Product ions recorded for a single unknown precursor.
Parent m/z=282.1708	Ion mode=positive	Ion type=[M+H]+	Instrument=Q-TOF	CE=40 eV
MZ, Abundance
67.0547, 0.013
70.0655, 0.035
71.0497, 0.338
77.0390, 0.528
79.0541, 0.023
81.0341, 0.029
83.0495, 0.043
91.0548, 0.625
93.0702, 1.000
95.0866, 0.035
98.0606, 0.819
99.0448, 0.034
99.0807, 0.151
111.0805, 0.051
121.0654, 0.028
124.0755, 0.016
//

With [M+H]+ as the ion type, we get M = 282.1708 - 1.0073 = 281.1635.
14 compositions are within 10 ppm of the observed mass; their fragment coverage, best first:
C15H23NO4 +2.9 ppm, 100%
C16H19N5 -1.9 ppm, 99%
C13H20FN5O -5.9 ppm, 99%
C15H24ClN3 -8.4 ppm, 77%
C16H24FNS +7.7 ppm, 60%
Although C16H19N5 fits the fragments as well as C15H23NO4 does, the formula is C15H23NO4 (+2.9 ppm, RDBE 5).
Fragments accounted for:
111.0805 C7H11O+, loss of C8H13NO3
99.0807 C6H11O+, loss of C9H13NO3
98.0606 C5H8NO+, loss of C10H16O3
93.0702 C7H9+, loss of C8H15NO4
91.0548 C7H7+, loss of C8H17NO4
77.0390 C6H5+, loss of C9H19NO4
71.0497 C4H7O+, loss of C11H17NO3
Annotated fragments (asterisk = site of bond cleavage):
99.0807 *C1(OCC)CCC1
98.0606 *NC(=O)C1(*)CCC1
93.0702 *C1CC2CC(*)C2C1
91.0548 *C1CC2CC(*)C2C1
Solution: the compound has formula C15H23NO4 and SMILES C1(NC(=O)C2(OCC)CCC2)CC2CC(C(=O)O)CC21.
